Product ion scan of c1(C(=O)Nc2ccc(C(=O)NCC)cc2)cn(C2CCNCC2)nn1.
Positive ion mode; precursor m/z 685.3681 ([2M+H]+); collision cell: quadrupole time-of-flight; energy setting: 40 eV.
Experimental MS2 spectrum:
strong (>30%): 343.1889 [C17H23N6O2+]
medium (5-30%): 84.0810 [C5H10N+] 187.0509 232.1077 260.1155 [C12H14N5O2+] 270.1247
